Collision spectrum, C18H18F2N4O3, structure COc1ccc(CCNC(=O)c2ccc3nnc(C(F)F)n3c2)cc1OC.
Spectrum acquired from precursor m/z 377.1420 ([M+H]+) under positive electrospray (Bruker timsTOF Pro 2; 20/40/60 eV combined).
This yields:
135.045,9% 150.069,17% 165.092,12% 168.038,3%(C7H4F2N3+) 169.045,21% 196.032,17%(C8H4F2N3O+) 198.048,5%(C8H6F2N3O+) 213.059,10%(C8H7F2N4O+) 225.058,4%(C9H7F2N4O+) 357.137,6%(C18H18FN4O3+) 361.112,7%(C17H15F2N4O3+) 377.142,100%(C18H19F2N4O3+)
CCS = 178.6
